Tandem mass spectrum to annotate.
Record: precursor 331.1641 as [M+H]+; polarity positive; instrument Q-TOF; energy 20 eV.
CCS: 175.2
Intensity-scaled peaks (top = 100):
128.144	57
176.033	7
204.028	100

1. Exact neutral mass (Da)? 330.1555
2. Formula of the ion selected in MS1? C16H22F3N2O2+
3. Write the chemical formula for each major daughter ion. 204.028 C8H5F3NO2+, 176.033 C7H5F3NO+, 128.144 C8H18N+
4. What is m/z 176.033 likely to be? C7H5F3NO+
5. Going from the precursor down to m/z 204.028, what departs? C8H17N
6. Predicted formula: C16H21F3N2O2
7. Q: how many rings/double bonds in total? 6
8. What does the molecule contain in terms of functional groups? amide; pyridine; trifluoromethyl
9. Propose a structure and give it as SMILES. CC1CCC(N(C)C(=O)Cn2cc(C(F)(F)F)ccc2=O)CC1
